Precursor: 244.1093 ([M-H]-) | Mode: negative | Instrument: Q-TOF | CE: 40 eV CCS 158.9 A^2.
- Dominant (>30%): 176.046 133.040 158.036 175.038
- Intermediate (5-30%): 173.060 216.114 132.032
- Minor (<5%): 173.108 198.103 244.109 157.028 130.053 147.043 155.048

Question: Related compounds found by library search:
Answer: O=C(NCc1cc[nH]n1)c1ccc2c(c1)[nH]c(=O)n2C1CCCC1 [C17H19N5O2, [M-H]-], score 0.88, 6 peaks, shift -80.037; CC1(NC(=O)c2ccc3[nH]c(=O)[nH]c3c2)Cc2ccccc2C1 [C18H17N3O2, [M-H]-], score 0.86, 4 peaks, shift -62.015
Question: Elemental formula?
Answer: C13H15N3O2
Question: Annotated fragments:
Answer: 216.114 C12H14N3O-, 176.046 C8H6N3O2-, 175.038 C8H5N3O2-, 173.108 C11H13N2-, 158.036 C8H4N3O-, 133.040 C7H5N2O-, 132.032 C7H4N2O-
Question: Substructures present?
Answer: amide; benzene ring; imidazole
Question: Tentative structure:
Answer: NC(=O)c1ccc2c(c1)[nH]c(=O)n2C1CCCC1
